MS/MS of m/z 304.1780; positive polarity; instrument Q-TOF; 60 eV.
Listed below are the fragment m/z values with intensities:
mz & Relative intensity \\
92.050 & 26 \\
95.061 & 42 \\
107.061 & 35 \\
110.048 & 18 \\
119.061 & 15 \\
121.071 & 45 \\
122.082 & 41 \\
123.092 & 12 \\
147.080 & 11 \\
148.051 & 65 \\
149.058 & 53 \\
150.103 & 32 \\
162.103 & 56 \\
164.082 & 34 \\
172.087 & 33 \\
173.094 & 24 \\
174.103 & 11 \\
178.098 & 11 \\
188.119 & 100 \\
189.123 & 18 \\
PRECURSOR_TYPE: [M+H]+. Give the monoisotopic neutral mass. 303.1695. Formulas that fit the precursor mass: C12H22FN5O3 (+0.2 ppm), C15H21N5O2 (+4.0 ppm), C14H25NO6 (+8.4 ppm); 16 CHNOPSFCl formulas within 10 ppm. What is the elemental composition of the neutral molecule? C15H21N5O2. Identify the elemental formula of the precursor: C15H22N5O2+. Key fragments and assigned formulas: 188.119 C11H14N3+, 162.103 C9H12N3+, 148.051 C7H6N3O+. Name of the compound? 4-[(2R,4S)-4-methoxy-2-(5-methyl-1,3,4-oxadiazol-2-yl)pyrrolidin-1-yl]-2-(propan-2-yl)pyrimidine. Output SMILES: COC1CC(c2nnc(C)o2)N(c2ccnc(C(C)C)n2)C1.
